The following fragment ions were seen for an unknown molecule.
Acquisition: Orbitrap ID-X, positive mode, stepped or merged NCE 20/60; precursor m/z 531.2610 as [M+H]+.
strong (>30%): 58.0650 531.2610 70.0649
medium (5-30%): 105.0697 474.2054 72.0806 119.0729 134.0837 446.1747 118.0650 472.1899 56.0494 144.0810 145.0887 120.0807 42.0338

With [M+H]+ as the ion type, we get M = 531.2610 - 1.0073 = 530.2537.
There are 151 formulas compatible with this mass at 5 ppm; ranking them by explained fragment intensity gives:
C23H31F5N8O -0.7 ppm, 96%
C31H30N8O -1.0 ppm, 96%
C26H41F2N2O3PS -1.2 ppm, 93%
Tie-break: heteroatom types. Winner C31H30N8O (-1.0 ppm, RDBE 21); runner-up C23H31F5N8O needs more element kinds.
Product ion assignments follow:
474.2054 C28H24N7O+, loss of C3H7N
134.0837 C8H10N2+, loss of C23H21N6O
119.0729 C8H9N+, loss of C23H22N7O
105.0697 C8H9+, loss of C23H22N8O
72.0806 C4H10N+, loss of C27H21N7O
70.0649 C4H8N+, loss of C27H23N7O
58.0650 C3H8N+, loss of C28H23N7O
For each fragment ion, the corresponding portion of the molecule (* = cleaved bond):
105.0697 *c1c(C)cccc1C
Our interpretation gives Lck Inhibitor (C31H30N8O): Cc1cccc(C)c1-n1c(=O)c2cnc(Nc3ccc(N4CCN(C)CC4)cc3)nc2n2c3ccccc3nc12
Compound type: Piperazines
